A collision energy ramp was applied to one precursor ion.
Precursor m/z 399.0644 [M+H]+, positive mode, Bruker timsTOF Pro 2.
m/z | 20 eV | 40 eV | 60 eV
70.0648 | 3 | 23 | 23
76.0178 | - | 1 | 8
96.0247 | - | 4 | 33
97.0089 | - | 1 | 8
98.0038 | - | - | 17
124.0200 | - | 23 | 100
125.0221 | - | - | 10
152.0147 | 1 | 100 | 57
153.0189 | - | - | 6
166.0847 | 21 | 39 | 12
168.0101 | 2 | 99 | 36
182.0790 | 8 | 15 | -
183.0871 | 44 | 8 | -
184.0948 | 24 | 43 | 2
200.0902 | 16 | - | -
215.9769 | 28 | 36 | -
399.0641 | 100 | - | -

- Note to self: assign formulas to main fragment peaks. 184.0948 C7H13F3NO+; 183.0871 C7H12F3NO+; 182.0790 C7H11F3NO+; 166.0847 C7H11F3N+; 70.0648 C4H8N+
- Composition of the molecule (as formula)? C14H14F4N2O5S
- Resolved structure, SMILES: CC1CN(S(=O)(=O)c2cc3oc(=O)[nH]c3cc2F)CC(CC(F)(F)F)O1
